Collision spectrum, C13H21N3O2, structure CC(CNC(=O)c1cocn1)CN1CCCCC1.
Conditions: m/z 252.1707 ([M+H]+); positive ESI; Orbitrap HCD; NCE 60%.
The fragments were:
strong (>30%): 96.008 [C4H2NO2+] 125.034 [C5H5N2O2+]
medium (5-30%): 55.054 [C4H7+] 95.024 [C4H3N2O+]
weak (<5%): 68.013 [C3H2NO+] 98.096 [C6H12N+] 113.034 [C4H5N2O2+] 167.081 [C8H11N2O2+]
